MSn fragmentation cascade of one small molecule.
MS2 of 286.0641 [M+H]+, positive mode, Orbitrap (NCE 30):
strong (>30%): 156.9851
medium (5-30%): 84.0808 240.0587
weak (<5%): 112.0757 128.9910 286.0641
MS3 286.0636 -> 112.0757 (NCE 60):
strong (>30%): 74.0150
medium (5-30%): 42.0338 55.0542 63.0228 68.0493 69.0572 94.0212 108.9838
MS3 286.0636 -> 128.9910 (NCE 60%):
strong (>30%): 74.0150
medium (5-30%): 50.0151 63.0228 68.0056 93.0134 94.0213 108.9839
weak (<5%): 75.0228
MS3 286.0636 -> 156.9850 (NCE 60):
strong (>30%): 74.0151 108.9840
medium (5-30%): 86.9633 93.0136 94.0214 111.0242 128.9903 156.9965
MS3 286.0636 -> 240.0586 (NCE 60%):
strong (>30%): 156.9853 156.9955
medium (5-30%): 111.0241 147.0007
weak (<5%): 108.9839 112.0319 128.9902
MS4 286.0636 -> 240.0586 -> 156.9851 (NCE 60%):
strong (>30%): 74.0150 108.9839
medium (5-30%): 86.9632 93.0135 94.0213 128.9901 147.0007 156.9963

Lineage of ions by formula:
C13H14ClFNO3+ -(C7H4ClFO2)-> C6H10NO+
C13H14ClFNO3+ -(C7H11NO3)-> C6H3ClF+
C13H14ClFNO3+ -(C6H11NO2)-> C7H3ClFO+
C13H14ClFNO3+ -(CH2O2)-> C12H12ClFNO+ -(C5H9N)-> C7H3ClFO+
formula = C13H13ClFNO3
smiles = CC1(C(=O)O)CCN(C(=O)c2ccc(Cl)cc2F)C1
